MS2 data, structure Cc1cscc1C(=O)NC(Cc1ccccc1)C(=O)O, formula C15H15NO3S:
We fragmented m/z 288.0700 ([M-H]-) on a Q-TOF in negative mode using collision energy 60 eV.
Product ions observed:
# MZ  relative abundance  assignment
97.012  100  C5H5S-
124.022  32  C6H6NS-
116.050  26  C8H6N-
118.065  17  C8H8N-
96.003  8  C5H4S-
70.996  7
91.056  4  C7H7-
80.981  3  C4HS-
Ion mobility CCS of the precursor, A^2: 167.8
